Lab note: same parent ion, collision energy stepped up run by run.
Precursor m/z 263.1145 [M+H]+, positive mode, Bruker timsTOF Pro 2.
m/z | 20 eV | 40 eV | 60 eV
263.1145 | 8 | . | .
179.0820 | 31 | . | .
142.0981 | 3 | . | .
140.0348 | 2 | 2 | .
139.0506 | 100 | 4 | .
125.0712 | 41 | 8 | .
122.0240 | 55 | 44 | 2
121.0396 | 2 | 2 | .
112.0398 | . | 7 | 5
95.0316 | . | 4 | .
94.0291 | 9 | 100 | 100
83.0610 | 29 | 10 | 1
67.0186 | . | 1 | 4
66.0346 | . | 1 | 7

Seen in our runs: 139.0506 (C6H7N2O2+) tops the low-energy scan, 94.0291 (C5H4NO+) tops the high-energy scan.
{"fragments": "179.0820 C9H11N2O2+; 139.0506 C6H7N2O2+; 125.0712 C6H9N2O+; 122.0240 C6H4NO2+; 94.0291 C5H4NO+; 83.0610 C4H7N2+", "formula": "C12H14N4O3", "smiles": "Cc1nc(C(C)(C)NC(=O)c2ncccc2O)no1"}
